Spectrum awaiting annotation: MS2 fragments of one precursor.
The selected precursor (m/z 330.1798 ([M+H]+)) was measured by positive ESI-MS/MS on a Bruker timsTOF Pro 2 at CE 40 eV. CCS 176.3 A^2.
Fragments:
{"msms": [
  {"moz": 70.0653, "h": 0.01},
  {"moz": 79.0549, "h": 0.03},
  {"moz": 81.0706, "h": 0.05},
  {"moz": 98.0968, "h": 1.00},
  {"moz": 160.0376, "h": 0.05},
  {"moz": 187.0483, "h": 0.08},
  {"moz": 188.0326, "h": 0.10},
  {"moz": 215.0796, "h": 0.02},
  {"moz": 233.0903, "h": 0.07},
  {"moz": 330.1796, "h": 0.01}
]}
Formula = C16H22F3N3O
Smiles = CCN(C(=O)c1cc(C(F)(F)F)cnc1C)C1CCCNCC1
